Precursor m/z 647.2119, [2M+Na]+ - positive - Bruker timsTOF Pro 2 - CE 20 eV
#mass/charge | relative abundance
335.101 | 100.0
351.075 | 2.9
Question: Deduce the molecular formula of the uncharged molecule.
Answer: C17H16N2O4
Question: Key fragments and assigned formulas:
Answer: 335.101 C17H16N2NaO4+
